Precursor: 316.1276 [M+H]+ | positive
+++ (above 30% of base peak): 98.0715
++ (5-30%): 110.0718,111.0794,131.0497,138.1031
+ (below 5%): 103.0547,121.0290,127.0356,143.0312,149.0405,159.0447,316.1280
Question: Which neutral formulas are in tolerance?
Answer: C12H21F3NO3P (-2.5 ppm), C14H16F3N3O2 (+2.7 ppm), C17H15F2N3O (+6.4 ppm), C9H23ClN5O3P (-7.6 ppm), C10H23Cl2N5O2 (-8.1 ppm); 43 CHNOPSFCl formulas within 10 ppm
Question: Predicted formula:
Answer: C14H16F3N3O2
Question: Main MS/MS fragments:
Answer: 138.1031 C7H12N3+; 131.0497 C9H7O+; 127.0356 C7H5F2+; 111.0794 C7H11O+; 110.0718 C5H8N3+; 103.0547 C8H7+; 98.0715 C4H8N3+
Question: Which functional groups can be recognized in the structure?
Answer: alcohol; benzene ring; trifluoromethyl
Question: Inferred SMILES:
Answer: Cc1nc(C)n(CC(O)COc2ccccc2C(F)(F)F)n1
Question: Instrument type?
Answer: Bruker timsTOF Pro 2
Question: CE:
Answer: 40 eV
Question: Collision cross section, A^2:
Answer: 164.2
